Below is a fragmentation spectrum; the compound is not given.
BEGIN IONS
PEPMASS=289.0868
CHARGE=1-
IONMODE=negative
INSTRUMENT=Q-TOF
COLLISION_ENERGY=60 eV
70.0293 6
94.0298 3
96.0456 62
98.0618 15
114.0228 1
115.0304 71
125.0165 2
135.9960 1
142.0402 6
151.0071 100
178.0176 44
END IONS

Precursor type [M-H]-; M(neutral) = 289.0868 + 1.0073 = 290.0941 Da.
Of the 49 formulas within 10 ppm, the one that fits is C14H15ClN4O (+2.2 ppm, RDBE 9).
Which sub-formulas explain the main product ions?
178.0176 C8H5ClN3-, loss of C6H9NO
142.0402 C8H4N3-, loss of C6H10ClNO
98.0618 C5H8NO-, loss of C9H6ClN3
96.0456 C5H6NO-, loss of C9H8ClN3
70.0293 C3H4NO-, loss of C11H10ClN3
The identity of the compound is O=C1NCCCC1CNc1cnc2cc(Cl)ccc2n1, formula C14H15ClN4O.
